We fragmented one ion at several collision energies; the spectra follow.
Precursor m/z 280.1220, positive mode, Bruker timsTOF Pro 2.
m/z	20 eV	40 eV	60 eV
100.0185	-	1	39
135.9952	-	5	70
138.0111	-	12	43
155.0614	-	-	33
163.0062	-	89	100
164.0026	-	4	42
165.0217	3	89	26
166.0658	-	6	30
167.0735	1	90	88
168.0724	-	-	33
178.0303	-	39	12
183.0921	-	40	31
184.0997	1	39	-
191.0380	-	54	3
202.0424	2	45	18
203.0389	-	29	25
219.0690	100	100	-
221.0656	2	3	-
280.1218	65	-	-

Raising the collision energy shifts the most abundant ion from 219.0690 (C12H12ClN2+) to 163.0062 (C8H4ClN2+).
{"adduct": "[M+H]+", "fragments": "219.0690 C12H12ClN2+; 203.0389 C11H8ClN2+; 202.0424 C12H9ClN+; 191.0380 C10H8ClN2+; 184.0997 C12H12N2+; 183.0921 C12H11N2+; 167.0735 C12H9N+; 166.0658 C12H8N+", "formula": "C14H18ClN3O", "smiles": "N#Cc1cc(Cl)ccc1N1CCC(NCCO)CC1"}
